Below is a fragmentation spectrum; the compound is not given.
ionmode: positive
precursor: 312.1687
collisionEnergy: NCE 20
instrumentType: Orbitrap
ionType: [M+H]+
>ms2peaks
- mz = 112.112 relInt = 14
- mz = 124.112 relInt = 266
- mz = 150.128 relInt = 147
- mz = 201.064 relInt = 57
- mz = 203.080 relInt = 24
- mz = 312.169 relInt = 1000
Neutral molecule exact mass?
311.1609
Ion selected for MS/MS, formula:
C16H21F3N3+
Annotated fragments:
201.064 C9H8F3N2+, 150.128 C10H16N+, 124.112 C8H14N+
Give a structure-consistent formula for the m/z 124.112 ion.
C8H14N+
Single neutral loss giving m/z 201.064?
C7H13N
What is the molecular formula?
C16H20F3N3
Ring/double-bond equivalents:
7
Structural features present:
tertiary amine, pyridine, pyrrolidine, trifluoromethyl
Please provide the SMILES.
FC(F)(F)c1cccnc1N1CC(N2CC3CCCC3C2)C1
Identify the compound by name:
2-(3-{octahydrocyclopenta[c]pyrrol-2-yl}azetidin-1-yl)-3-(trifluoromethyl)pyridine
